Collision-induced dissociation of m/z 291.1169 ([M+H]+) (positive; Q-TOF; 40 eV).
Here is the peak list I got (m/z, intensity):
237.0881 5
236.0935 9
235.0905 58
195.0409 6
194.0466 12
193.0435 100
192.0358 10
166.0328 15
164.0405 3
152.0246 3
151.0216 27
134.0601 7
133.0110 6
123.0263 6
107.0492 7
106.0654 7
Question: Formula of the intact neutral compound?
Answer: C15H18N2O2S
Question: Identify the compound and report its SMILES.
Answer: CCCOc1ccc(-c2csc(NC(=O)CC)n2)cc1
